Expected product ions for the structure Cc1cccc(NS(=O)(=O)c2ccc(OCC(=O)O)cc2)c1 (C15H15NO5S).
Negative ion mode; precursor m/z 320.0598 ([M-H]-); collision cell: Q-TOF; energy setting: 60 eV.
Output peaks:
**Large** 92.0269 [C6H4O-] 108.0217
**Medium** 93.0343 [C6H5O-] 105.0586 [C7H7N-]
Collision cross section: 168.2
